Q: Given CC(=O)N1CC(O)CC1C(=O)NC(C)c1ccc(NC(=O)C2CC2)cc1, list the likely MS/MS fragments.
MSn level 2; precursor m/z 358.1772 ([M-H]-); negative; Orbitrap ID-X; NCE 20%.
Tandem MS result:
intense at m/z 171.0768 [C7H11N2O3-].
moderate at m/z 129.0664 [C5H9N2O2-] 186.0920 [C12H12NO-] 316.1661 [C17H22N3O3-] 358.1767 [C19H24N3O4-].
